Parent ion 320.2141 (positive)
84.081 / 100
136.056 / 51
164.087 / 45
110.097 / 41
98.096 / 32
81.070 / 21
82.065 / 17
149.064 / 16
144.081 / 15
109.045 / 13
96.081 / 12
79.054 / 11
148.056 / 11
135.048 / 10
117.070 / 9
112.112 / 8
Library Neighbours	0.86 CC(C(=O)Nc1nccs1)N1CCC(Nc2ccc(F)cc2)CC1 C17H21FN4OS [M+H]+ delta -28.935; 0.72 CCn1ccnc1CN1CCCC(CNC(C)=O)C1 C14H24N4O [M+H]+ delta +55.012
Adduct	[M+H]+
Formula	C18H26FN3O
Fragments	164.087 C10H11FN+; 136.056 C8H7FN+; 84.081 C5H10N+
Name	2-{4-[(2-fluorophenyl)amino]piperidin-1-yl}-1-(pyrrolidin-1-yl)propan-1-one
Smiles	CC(C(=O)N1CCCC1)N1CCC(Nc2ccccc2F)CC1
Instrument	Bruker timsTOF Pro 2
Collision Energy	60 eV
Ccs	181.7
